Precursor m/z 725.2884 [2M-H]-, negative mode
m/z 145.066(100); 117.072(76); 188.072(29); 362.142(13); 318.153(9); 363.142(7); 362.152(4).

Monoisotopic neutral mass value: 363.1471
So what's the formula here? C22H21NO4
SMILES: Cc1cc2cc(C(=O)N3CC(C(=O)O)C(c4ccccc4)C3)oc2cc1C
Instrument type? Bruker timsTOF Pro 2
Energy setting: 60 eV
Collision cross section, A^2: 266.2
